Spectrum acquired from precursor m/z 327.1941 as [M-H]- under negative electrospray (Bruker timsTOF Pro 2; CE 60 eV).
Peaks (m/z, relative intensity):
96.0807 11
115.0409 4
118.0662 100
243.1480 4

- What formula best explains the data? C17H24N6O
- Write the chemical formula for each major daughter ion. 243.1480 C15H19N2O-, 118.0662 C8H8N-, 115.0409 C8H5N-, 96.0807 C6H10N-
- Product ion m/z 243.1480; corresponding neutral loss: C2H4N4
- Report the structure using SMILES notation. Cc1cc(C(=O)NC2CCCCC2)ccc1NCc1nnnn1C
